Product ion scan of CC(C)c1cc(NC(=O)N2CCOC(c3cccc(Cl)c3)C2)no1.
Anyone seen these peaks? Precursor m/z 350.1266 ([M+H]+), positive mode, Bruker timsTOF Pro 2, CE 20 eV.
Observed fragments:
{127.087, 45} C6H11N2O+; {153.066, 326} C7H9N2O2+; {180.058, 95} C10H11ClN+; {196.108, 208} C9H14N3O2+; {198.068, 999} C10H13ClNO+; {224.047, 425} C11H11ClNO2+; {350.127, 937} C17H21ClN3O3+
